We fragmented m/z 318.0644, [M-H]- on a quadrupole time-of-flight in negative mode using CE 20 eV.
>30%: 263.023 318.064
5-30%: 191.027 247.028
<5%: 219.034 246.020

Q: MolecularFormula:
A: C15H14ClN3O3
Q: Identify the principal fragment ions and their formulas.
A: 191.027 C11H8ClO-
Q: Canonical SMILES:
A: CCc1nonc1NC(=O)c1oc2cc(C)c(Cl)cc2c1C
Q: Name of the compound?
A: 5-chloro-N-(4-ethyl-1,2,5-oxadiazol-3-yl)-3,6-dimethyl-1-benzofuran-2-carboxamide
